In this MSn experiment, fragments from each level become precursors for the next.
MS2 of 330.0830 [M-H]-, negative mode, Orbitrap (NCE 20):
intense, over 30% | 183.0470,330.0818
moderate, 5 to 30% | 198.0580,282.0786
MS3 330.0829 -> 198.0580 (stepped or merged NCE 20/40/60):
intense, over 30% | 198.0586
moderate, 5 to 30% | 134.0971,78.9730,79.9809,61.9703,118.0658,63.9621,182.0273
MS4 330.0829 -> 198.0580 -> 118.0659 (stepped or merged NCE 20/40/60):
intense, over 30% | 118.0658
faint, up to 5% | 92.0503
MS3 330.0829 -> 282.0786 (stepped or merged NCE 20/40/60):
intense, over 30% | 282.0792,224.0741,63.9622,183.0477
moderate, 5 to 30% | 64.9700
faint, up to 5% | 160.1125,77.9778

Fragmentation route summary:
C14H20NO4S2- -(C5H8O2S)-> C9H12NO2S-
C14H20NO4S2- -(CH4S)-> C13H16NO4S-
Top-ranked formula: C14H21NO4S2
Based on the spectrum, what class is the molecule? Carboxylic acids and derivatives / Amino acids, peptides, and analogues
2D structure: CSCCC(NS(=O)(=O)c1ccc(C(C)C)cc1)C(=O)O
